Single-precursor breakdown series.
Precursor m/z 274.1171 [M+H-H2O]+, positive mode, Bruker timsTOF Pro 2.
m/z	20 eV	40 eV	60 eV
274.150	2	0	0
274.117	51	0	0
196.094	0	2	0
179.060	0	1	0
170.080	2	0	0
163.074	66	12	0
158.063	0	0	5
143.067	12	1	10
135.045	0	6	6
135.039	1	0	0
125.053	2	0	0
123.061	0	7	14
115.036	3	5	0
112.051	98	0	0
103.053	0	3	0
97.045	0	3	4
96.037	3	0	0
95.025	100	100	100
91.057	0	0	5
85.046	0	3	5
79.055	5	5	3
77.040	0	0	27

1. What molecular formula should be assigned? C12H16F3N3O2
2. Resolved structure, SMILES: C1(O)(CNC(=O)c2cc[nH]n2)CCCC(C(F)(F)F)C1
